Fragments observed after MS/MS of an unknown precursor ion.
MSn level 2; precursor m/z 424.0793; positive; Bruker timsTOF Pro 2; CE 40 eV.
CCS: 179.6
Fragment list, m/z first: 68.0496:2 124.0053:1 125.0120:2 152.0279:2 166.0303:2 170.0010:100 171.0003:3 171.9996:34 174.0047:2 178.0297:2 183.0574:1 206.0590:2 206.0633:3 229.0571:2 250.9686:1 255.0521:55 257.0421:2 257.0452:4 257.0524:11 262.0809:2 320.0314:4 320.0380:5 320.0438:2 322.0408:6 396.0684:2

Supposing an [M+Na]+ ion, M works out to 424.0793 - 22.9892 = 401.0901 Da.
Accurate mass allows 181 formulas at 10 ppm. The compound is C18H16ClN5O4 (+2.5 ppm, 13 rings plus double bonds).
Interpreting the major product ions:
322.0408 C17H9ClN3O2+, loss of CH7N2NaO2
170.0010 C7H5ClNO2+, loss of C11H11N4NaO2
Substructures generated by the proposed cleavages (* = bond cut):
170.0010 *Cc1cc([N+](=O)[O-])ccc1Cl
Result: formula C18H16ClN5O4, SMILES CN(Cc1cc([N+](=O)[O-])ccc1Cl)C(=O)CCn1nnc2ccccc2c1=O
